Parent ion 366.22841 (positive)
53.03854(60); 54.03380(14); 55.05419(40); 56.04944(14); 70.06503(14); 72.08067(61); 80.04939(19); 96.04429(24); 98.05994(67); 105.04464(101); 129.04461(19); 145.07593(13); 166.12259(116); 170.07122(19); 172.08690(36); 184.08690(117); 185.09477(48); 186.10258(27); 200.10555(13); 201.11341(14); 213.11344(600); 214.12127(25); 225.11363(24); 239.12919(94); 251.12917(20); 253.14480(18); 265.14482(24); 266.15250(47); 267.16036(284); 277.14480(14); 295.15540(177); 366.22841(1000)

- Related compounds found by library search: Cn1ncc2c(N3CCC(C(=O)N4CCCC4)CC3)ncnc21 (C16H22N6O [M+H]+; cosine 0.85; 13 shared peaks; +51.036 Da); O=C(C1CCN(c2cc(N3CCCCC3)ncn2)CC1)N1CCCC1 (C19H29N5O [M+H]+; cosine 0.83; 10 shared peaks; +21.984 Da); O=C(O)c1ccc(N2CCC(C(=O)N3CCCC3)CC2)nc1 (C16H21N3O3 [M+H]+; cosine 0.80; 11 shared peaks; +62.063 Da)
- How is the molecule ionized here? [M+H]+
- Monoisotopic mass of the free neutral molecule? 365.2216
- Which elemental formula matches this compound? C21H27N5O
- What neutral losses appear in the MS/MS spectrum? C4H9N (pyrrolidine) to 295.15540
- Substructures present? amide; pyridine; piperidine; pyrrolidine; pyrimidine
- Best-matching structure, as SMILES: N1(C(=O)C2CCN(c3cc(CC)nc(-c4ccccn4)n3)CC2)CCCC1
- MS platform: Orbitrap ID-X, MSn scans merged into one pseudo-MS2
- Energy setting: NCE 20/40/60 merged
